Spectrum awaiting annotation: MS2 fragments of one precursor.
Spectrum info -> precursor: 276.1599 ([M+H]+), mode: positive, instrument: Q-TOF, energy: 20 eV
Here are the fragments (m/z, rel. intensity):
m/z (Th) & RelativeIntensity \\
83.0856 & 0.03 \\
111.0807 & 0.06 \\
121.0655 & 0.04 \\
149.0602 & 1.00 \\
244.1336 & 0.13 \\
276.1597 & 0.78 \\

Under [M+H]+, neutral M equals 276.1599 - 1.0073 = 275.1526 Da.
Accurate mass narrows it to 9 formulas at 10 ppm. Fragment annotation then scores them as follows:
C9H21N7OS -0.7 ppm, 100%
C16H21NO3 +1.7 ppm, 100%
C11H22ClN5O +4.9 ppm, 97%
C10H22N5O2P +5.5 ppm, 21%
C9H18FN7O2 +7.4 ppm, 11%
Result: C16H21NO3 (+1.7 ppm, RDBE 7). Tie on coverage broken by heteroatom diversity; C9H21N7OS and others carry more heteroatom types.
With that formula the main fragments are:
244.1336 C15H18NO2+, loss of methanol (CH4O)
149.0602 C9H9O2+, loss of C7H13NO
121.0655 C8H9O+, loss of C8H13NO2
111.0807 C7H11O+, loss of C9H11NO2
83.0856 C6H11+, loss of C10H11NO3
Observed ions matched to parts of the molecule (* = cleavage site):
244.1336 *C(=O)c1ccc(CNC(=O)CC2CCCC2)cc1
149.0602 *Cc1ccc(C(=O)OC)cc1
121.0655 *Cc1ccc(C(*)=O)cc1
111.0807 *C(=O)CC1CCCC1
Compound: COC(=O)c1ccc(CNC(=O)CC2CCCC2)cc1; Formula: C16H21NO3
